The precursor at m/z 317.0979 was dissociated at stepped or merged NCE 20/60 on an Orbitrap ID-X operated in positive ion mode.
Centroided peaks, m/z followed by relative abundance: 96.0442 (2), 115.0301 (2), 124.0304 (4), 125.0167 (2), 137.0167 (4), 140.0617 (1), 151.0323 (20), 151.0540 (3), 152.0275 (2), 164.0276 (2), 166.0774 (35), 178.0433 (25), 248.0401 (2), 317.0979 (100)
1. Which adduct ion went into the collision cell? [M+H]+
2. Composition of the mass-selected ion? C14H14FN6S+
3. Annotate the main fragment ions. 178.0433 C8H8N3S+; 166.0774 C8H9FN3+; 137.0167 C6H5N2S+; 124.0304 C5H3FN3+
4. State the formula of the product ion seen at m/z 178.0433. C8H8N3S+
5. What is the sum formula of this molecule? C14H13FN6S
6. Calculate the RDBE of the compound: 11
7. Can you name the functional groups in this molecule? pyridine; piperazine; thiazole; pyrimidine; aryl fluoride
8. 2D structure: Fc1cnc(N2CCN(c3nc4cnccc4s3)CC2)nc1
